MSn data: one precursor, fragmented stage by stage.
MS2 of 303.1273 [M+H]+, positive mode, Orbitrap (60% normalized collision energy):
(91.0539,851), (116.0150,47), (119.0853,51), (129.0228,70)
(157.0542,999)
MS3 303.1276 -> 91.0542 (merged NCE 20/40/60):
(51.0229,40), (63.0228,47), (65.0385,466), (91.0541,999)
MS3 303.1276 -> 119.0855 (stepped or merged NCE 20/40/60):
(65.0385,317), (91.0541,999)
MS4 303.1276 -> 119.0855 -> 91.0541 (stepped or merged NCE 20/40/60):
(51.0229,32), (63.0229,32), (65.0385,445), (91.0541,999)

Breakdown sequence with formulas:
C15H19N4OS+ -(C8H12N4OS)-> C7H7+
C15H19N4OS+ -(C6H8N4OS)-> C9H11+ -(C2H4)-> C7H7+
Formula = C15H18N4OS
Name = 2-phenyl-N-{5H,6H,7H-[1,2,4]triazolo[3,4-b][1,3]thiazin-3-yl}butanamide
Smiles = CCC(C(=O)Nc1nnc2n1CCCS2)c1ccccc1
